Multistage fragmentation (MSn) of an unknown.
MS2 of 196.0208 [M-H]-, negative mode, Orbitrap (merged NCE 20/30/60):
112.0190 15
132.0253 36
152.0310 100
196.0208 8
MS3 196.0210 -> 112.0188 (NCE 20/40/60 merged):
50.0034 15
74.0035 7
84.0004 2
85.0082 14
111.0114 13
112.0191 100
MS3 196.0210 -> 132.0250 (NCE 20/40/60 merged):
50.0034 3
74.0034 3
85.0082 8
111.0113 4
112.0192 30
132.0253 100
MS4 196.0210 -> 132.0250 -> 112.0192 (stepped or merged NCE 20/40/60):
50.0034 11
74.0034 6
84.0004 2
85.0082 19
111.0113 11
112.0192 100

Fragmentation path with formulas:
C9H4F2NO2- -(CH2F2O2)-> C8H2N-
C9H4F2NO2- -(CHFO2)-> C8H3FN- -(FH)-> C8H2N-
Question: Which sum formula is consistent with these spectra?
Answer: C9H5F2NO2
Question: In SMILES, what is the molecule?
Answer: O=C(O)c1cc2c(F)cc(F)cc2[nH]1
